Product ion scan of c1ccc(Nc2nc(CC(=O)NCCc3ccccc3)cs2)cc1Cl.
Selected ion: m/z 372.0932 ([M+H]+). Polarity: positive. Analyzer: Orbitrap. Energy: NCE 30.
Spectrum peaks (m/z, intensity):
105.0696:100[C8H9+] 223.0091:61[C10H8ClN2S+] 372.0928:51[C19H19ClN3OS+] 251.0040:35[C11H8ClN2OS+] 225.0248:33[C10H10ClN2S+] 122.0962:19[C8H12N+] 354.0823:7[C19H17ClN3S+]
